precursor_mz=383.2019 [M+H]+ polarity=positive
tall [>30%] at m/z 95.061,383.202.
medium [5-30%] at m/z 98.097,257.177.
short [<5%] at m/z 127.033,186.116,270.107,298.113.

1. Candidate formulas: C14H25F3N6O3 (+1.6 ppm), C20H26N6S (+1.7 ppm), C16H31FN2O5S (+2.2 ppm), C17H30N6S2 (-7.1 ppm); 69 CHNOPSFCl formulas within 10 ppm
2. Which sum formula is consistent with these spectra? C20H26N6S
3. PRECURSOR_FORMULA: C20H27N6S+
4. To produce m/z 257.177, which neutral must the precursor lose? C5H6N2S
5. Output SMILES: Cn1ccnc1CSc1nnc(CN2CCCCC2)n1Cc1ccccc1
6. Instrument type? Bruker timsTOF Pro 2
7. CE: stepped 20/40/60 eV
8. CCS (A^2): 194.9
